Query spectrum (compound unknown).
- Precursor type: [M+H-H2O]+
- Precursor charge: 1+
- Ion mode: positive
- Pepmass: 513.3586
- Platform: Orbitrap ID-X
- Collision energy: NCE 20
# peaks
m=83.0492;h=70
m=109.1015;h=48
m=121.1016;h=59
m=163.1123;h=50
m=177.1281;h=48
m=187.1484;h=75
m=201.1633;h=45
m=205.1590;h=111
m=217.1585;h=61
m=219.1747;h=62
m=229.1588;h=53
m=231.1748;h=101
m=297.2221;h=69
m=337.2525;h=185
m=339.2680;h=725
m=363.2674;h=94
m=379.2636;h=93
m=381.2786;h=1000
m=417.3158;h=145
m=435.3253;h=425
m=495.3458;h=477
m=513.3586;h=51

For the [M+H-H2O]+ case the neutral comes to 513.3586 + 17.0033 = 530.3619 Da.
Got 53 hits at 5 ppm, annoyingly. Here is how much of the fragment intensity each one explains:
C33H46N4O2 -0.4 ppm, 88%
C23H44F2N10O2 +0.4 ppm, 88%
C25H50N6O4S +0.9 ppm, 98%
C32H50O6 +2.2 ppm, 96%
Result: C32H50O6 (+2.2 ppm, RDBE 8). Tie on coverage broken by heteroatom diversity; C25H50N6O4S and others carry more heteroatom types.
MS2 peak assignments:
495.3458 C32H47O4+, loss of water (H2O)
435.3253 C30H43O2+, loss of C2H6O3
381.2786 C26H37O2+, loss of C6H12O3
339.2680 C24H35O+, loss of C8H14O4
337.2525 C24H33O+, loss of C8H16O4
Q: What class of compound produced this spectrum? Lipids and lipid-like molecules / Prenol lipids
Occurs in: Phellodendron amurense
The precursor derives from Alisol F 24-acetate (C32H50O6), SMILES CC(=O)OC(C1CC(C)C2=C3CC(O)C4C5(C)CCC(=O)C(C)(C)C5CCC4(C)C3(C)CC2O1)C(C)(C)O.
Stereochemistry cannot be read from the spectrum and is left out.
